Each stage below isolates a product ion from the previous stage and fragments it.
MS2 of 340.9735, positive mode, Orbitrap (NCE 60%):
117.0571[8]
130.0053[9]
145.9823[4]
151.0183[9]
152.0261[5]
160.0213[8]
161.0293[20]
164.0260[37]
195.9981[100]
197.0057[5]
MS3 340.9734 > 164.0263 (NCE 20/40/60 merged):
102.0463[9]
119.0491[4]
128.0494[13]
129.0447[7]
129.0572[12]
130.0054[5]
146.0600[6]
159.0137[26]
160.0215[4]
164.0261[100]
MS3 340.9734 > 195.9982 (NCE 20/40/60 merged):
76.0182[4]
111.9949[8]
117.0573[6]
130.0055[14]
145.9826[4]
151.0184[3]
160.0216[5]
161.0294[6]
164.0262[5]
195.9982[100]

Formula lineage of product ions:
C14H11Cl2N2S2+ -(C5H4ClNS)-> C9H7ClNS+
What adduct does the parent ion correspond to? [M+H]+
Anyone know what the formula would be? C14H10Cl2N2S2
Compound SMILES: Clc1ccc(SCC#CCSc2ccc(Cl)cn2)nc1
What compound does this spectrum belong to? 5-chloro-2-({4-[(5-chloro-2-pyridinyl)sulfanyl]-2-butynyl}sulfanyl)pyridine
